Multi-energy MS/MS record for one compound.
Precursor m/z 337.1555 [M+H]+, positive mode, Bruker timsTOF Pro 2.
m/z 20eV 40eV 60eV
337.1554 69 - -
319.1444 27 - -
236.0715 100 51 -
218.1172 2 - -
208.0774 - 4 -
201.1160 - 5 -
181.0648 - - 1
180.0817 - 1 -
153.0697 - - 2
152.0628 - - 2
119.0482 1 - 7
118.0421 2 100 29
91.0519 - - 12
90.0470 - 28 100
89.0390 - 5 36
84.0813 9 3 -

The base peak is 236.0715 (C15H10NO2+) when the collision energy is low and 90.0470 (C7H6+) when it is high.
{"fragments": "319.1444 C20H19N2O2+, 236.0715 C15H10NO2+, 118.0421 C8H6O+, 90.0470 C7H6+, 89.0390 C7H5+", "formula": "C20H20N2O3", "smiles": "N#Cc1cccc(OCc2cccc(C(=O)N3CCCC(O)C3)c2)c1", "name": "3-{[3-(3-hydroxypiperidine-1-carbonyl)phenyl]methoxy}benzonitrile"}
